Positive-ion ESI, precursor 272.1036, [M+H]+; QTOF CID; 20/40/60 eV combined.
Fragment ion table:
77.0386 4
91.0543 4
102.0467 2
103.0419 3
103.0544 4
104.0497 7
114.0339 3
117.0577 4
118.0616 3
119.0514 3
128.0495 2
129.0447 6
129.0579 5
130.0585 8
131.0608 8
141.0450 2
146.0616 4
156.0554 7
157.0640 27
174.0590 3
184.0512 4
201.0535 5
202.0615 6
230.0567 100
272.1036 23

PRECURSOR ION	C14H14N3O3+
FRAGMENTS	230.0567 C11H8N3O3+; 202.0615 C10H8N3O2+; 156.0554 C9H6N3+
FORMULA	C14H13N3O3
RDBE	10
GROUPS	carboxylic acid, pyridine, furan, pyrazole
SMILES	CC(C)n1ncc2c(C(=O)O)cc(-c3ccco3)nc21
